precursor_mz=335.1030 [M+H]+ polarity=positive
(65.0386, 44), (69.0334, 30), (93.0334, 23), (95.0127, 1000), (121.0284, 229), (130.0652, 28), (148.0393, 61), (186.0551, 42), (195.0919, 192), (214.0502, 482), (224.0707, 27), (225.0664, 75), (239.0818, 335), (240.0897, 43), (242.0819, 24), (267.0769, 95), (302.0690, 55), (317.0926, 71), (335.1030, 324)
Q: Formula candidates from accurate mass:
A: C19H14N2O4 (+1.1 ppm), C14H17F3N2O2S (-1.7 ppm), C9H20F2N4O3S2 (+3.7 ppm); 43 CHNOPSFCl formulas within 5 ppm
Q: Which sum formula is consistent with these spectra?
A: C19H14N2O4
Q: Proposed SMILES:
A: CN1C(=O)c2cc(NC(=O)c3ccco3)ccc2Oc2ccccc21
Q: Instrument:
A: Orbitrap ID-X
Q: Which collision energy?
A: 45% (normalized)
